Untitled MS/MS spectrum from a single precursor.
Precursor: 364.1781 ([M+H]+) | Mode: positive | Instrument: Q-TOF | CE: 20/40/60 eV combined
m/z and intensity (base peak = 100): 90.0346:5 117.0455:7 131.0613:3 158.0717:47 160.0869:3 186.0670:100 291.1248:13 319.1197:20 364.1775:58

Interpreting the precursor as [M+H]+ gives M = 364.1781 - 1.0073, i.e. 363.1708 Da.
The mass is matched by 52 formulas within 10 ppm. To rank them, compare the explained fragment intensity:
C18H26N3O3P -1.0 ppm, 100%
C19H26ClN3O2 -1.5 ppm, 100%
C20H21N5O2 +3.6 ppm, 100%
Coverage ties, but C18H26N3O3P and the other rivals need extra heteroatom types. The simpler C20H21N5O2 is right (+3.6 ppm; RDBE 13).
Fragment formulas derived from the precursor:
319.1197 C18H15N4O2+, loss of dimethylamine or ethylamine (C2H7N)
291.1248 C17H15N4O+, loss of C3H7NO
186.0670 C10H8N3O+, loss of C10H14N2O
160.0869 C9H10N3+, loss of C11H12N2O2
158.0717 C9H8N3+, loss of C11H14N2O2
131.0613 C8H7N2+, loss of C12H15N3O2
90.0346 C6H4N+, loss of C14H18N4O2
Which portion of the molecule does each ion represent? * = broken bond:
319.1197 *C(=O)Cc1ccc(NC(=O)c2ccc(-c3nnc(C)[nH]3)cc2)cc1
291.1248 *Cc1ccc(NC(=O)c2ccc(-c3nnc(C)[nH]3)cc2)cc1
186.0670 *C(=O)c1ccc(-c2nnc(C)[nH]2)cc1
160.0869 *c1ccc(-c2nnc(C)[nH]2)cc1
Spectrum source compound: Cc1nnc(-c2ccc(C(=O)Nc3ccc(CC(=O)N(C)C)cc3)cc2)[nH]1, C20H21N5O2.
